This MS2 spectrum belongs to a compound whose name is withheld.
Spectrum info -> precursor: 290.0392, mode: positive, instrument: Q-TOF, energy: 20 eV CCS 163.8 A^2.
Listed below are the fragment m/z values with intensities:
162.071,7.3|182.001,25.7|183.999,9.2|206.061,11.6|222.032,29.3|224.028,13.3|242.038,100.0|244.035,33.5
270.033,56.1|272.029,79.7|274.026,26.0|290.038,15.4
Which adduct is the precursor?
[M+H]+
Neutral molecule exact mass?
289.0317
Which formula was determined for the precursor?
C12H11ClF2NO3+
Interpret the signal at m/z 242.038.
C11H10ClFNO2+
Molecular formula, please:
C12H10ClF2NO3
Ring/double-bond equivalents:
7
Groups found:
carboxylic acid; amide; benzene ring; aryl chloride
Canonical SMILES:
CC1(C(=O)Nc2ccc(Cl)c(C(=O)O)c2)CC1(F)F
